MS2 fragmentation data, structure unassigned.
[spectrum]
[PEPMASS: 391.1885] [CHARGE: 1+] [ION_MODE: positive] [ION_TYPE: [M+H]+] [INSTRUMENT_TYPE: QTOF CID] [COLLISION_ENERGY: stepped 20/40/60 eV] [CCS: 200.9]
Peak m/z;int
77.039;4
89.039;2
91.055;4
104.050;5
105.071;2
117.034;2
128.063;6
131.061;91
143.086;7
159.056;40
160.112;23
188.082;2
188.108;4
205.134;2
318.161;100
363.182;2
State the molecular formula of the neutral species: C21H22N6O2. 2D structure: NC(=O)C1(c2ccccc2)CCN(C(=O)Cc2ccc(-n3cnnn3)cc2)CC1.
